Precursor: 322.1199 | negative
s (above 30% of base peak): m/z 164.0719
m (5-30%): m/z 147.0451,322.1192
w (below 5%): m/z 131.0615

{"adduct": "[M-H]-", "candidate_formulas": "C18H17N3O3 (+0.6 ppm), C14H21F3NO2P (+3.0 ppm), C12H19F2N3O5 (-6.5 ppm); 43 CHNOPSFCl formulas within 10 ppm", "formula": "C18H17N3O3", "fragments": "164.0719 C9H10NO2-, 147.0451 C9H7O2-", "rdbe": "12", "groups": "carboxylic acid, amide, benzene ring, pyridine, imidazole", "smiles": "O=C(Cc1cn2ccccc2n1)NC(Cc1ccccc1)C(=O)O", "instrument": "Bruker timsTOF Pro 2", "collision_energy": "20 eV", "ccs": "178.6"}
